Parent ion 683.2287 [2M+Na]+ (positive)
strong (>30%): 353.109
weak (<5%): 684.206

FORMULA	C15H17F3N2O3
INSTRUMENT	Bruker timsTOF Pro 2
COLLISION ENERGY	20/40/60 eV combined
CCS	236.5
